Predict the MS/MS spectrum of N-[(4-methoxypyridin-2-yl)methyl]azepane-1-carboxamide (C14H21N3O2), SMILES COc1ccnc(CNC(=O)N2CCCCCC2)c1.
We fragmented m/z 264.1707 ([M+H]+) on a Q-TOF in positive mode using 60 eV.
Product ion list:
122.061/100% <C7H8NO+>|92.050/28% <C6H6N+>|78.035/19% <C5H4N+>|107.037/14% <C6H5NO+>|106.029/14% <C6H4NO+>|79.042/11% <C5H5N+>|80.026/8%|95.050/6% <C6H7O+>|65.039/6% <C5H5+>|94.066/6% <C6H8N+>|100.113/5% <C6H14N+>|98.097/4% <C6H12N+>|140.071/2%
